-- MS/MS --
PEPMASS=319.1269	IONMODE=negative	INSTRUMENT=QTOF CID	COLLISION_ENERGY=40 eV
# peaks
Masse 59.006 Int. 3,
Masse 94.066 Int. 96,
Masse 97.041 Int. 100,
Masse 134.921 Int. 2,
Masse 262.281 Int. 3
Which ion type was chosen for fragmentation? [M-H]-. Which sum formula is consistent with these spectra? C17H18F2N2O2. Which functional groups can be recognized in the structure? amide; alcohol; benzene ring; pyrrolidine; aryl fluoride. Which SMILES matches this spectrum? Cc1cc(C)c(C(=O)N2CC(O)CC2c2ccc(F)c(F)c2)[nH]1. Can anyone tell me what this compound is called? 5-(3,4-difluorophenyl)-1-(3,5-dimethyl-1H-pyrrole-2-carbonyl)pyrrolidin-3-ol.
